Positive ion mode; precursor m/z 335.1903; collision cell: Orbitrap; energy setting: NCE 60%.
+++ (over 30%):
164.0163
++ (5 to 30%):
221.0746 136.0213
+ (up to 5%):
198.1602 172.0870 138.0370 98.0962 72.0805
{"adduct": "[M+H]+", "precursor_ion": "C17H27N4OS+", "fragments": "221.0746 C11H13N2OS+, 198.1602 C10H20N3O+, 164.0163 C8H6NOS+, 136.0213 C7H6NS+", "formula": "C17H26N4OS", "rdbe": "7", "groups": "amide, tertiary amine, piperazine, thiophene", "smiles": "CCN1CCN(CCCNC(=O)c2cc3sccc3n2C)CC1"}
